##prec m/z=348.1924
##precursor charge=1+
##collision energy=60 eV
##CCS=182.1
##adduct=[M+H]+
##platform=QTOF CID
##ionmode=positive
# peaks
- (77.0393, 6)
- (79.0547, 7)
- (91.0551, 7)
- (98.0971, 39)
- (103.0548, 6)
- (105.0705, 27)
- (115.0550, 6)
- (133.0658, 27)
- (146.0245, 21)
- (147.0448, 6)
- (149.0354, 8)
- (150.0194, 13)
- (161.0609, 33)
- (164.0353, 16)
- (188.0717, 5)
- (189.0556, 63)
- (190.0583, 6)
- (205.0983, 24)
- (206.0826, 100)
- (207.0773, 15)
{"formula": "C18H25N3O4", "smiles": "CCC1C(=O)NCCCN1C(=O)c1coc2c1C(=O)NCC(C)(C)C2"}
